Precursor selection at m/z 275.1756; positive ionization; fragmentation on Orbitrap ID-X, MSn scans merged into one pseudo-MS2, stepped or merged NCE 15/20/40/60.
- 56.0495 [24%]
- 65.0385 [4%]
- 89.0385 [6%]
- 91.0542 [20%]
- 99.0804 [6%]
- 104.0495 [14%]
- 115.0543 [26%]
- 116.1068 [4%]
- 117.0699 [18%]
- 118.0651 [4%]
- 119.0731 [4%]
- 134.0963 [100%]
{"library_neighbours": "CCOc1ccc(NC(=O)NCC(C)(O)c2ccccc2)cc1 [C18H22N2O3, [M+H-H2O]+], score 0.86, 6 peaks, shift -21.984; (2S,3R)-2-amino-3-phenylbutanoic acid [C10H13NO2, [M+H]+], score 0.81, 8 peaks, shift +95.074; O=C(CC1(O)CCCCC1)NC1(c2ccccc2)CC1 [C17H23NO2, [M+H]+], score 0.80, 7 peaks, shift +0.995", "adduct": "[M+H]+", "candidate_formulas": "C16H22N2O2 (+0.7 ppm), C13H23FN2O3 (-3.5 ppm), C11H23ClN6 (+3.8 ppm); 4 CHNOPSFCl formulas within 5 ppm", "formula": "C16H22N2O2", "fragments": "134.0963 C9H12N+, 117.0699 C9H9+, 115.0543 C9H7+, 91.0542 C7H7+, 56.0495 C3H6N+", "smiles": "C(=O)(NCC1CCOCC1)NC1(c2ccccc2)CC1"}
